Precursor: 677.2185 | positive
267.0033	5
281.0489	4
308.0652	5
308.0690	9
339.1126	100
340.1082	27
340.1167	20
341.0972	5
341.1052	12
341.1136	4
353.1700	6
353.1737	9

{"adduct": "[2M+H]+", "formula": "C14H18N4O4S", "smiles": "CNCC1CCCN1S(=O)(=O)c1ccc2[nH]c(=O)[nH]c(=O)c2c1", "instrument": "Bruker timsTOF Pro 2", "collision_energy": "40 eV", "ccs": "251.1"}
